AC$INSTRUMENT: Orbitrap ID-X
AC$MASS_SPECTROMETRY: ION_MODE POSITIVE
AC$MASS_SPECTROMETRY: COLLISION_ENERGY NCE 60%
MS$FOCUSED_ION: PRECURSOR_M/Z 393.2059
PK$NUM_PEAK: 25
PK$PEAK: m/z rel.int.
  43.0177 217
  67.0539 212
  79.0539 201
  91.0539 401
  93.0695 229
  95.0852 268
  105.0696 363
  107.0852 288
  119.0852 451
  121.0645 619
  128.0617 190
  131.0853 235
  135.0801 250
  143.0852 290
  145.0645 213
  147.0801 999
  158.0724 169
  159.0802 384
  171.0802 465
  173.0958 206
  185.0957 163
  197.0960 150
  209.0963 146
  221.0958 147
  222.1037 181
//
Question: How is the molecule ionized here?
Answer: [M+H]+
Question: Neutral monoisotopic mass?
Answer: 392.1999
Question: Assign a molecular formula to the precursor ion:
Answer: C22H30FO5+
Question: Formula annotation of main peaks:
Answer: 171.0802 C12H11O+; 159.0802 C11H11O+; 147.0801 C10H11O+; 143.0852 C11H11+; 121.0645 C8H9O+; 119.0852 C9H11+; 105.0696 C8H9+; 91.0539 C7H7+
Question: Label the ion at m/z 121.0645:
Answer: C8H9O+
Question: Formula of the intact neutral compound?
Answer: C22H29FO5
Question: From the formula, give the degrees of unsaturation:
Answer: 8
Question: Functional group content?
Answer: ketone; alcohol; steroid-type tetracycle
Question: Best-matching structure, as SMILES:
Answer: C1=C2CCC3C4CC(C)C(O)(C(=O)CO)C4(C)CC(O)C3(F)C2(C)C=CC1=O
